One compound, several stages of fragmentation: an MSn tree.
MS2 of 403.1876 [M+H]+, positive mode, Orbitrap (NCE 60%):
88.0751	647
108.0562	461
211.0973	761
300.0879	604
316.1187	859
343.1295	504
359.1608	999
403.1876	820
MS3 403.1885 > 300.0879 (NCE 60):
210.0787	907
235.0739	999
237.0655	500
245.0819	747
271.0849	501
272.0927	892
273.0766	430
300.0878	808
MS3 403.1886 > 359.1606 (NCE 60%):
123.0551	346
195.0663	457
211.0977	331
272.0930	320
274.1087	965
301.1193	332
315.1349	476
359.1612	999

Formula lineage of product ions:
C22H23N6O2+ -(C5H13NO)-> C17H10N5O+
C22H23N6O2+ -(C2H4O)-> C20H19N6O+
{"formula": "C22H22N6O2", "smiles": "COc1ccc(Nc2nc(N3CCOCC3)c3cnn(-c4ccccc4)c3n2)cc1"}
